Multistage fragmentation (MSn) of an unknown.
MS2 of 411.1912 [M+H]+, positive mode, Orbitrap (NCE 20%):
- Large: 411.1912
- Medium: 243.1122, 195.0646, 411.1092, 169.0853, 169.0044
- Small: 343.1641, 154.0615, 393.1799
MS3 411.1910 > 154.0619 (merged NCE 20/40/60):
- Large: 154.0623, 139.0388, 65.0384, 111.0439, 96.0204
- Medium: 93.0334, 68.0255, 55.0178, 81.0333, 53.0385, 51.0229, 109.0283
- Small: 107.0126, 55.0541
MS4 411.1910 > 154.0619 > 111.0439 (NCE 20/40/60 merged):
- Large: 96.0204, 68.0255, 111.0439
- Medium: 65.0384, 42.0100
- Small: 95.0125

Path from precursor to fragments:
C23H27N2O5+ -(C15H17N2O2)-> C8H10O3+ -(C2H3O)-> C6H7O2+
Formula	C23H26N2O5
Smiles	COc1cc(C(=O)Nc2ccc3c(c2)N(C(=O)C2CC2)CCC3)cc(OC)c1OC
